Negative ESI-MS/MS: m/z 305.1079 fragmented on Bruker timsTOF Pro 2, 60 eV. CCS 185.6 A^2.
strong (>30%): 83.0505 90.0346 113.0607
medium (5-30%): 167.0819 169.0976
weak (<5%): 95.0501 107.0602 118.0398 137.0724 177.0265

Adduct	[M-H]-
Neutral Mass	306.1150
Candidate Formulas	C14H18N4O2S (+0.4 ppm), C7H21ClFN6O2P (+5.1 ppm), C13H23Cl2F3 (+7.5 ppm), C10H14N10S (+9.2 ppm); 42 CHNOPSFCl formulas within 10 ppm
Formula	C14H18N4O2S
Fragments	113.0607 C6H9O2-; 95.0501 C6H7O-; 83.0505 C5H7O-
Smiles	c1ccc(-c2nnc(NCC3(CO)CCOCC3)s2)nc1
